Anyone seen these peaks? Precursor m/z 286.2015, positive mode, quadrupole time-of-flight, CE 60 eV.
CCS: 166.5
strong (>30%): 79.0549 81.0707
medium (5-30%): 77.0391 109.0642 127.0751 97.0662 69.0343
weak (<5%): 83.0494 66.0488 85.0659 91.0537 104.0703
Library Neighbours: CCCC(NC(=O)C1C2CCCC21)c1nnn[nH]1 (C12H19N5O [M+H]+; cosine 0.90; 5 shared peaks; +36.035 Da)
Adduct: [M+H]+
Formula: C15H27NO4
Fragments: 81.0707 C6H9+; 79.0549 C6H7+; 77.0391 C6H5+
Smiles: CCOC(=O)CN(C(=O)C1CCOC(C)C1)C(C)(C)C
